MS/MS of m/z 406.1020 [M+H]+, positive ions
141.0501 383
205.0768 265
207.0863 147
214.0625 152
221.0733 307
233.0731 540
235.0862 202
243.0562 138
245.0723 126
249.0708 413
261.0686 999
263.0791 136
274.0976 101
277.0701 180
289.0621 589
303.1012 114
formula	C19H14F3N3O4
name	N-methyl-6-nitro-2-oxo-N-{[3-(trifluoromethyl)phenyl]methyl}-1,2-dihydroquinoline-4-carboxamide
smiles	CN(Cc1cccc(C(F)(F)F)c1)C(=O)c1cc(=O)[nH]c2ccc([N+](=O)[O-])cc12
instrument	Bruker timsTOF Pro 2
collision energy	40 eV
ccs	183.9
